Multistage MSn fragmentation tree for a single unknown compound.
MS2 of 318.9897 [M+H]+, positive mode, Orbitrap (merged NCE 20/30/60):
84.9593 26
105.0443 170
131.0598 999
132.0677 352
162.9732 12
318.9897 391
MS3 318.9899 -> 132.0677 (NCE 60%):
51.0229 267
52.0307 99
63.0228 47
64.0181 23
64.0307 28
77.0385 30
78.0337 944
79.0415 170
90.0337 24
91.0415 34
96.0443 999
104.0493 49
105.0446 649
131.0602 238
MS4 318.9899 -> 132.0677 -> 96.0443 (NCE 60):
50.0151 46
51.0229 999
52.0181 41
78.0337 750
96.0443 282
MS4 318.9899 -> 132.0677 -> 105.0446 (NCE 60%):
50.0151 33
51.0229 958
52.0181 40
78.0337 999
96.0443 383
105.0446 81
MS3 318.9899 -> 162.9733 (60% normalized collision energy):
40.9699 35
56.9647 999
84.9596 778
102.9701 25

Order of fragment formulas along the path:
C14H12BrN2S+ -(C6H4BrS)-> C8H8N2+ -(C2H3)-> C6H5N2+
Which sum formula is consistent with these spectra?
C14H11BrN2S
Structural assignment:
Brc1ccc(SCc2cn3ccccc3n2)cc1
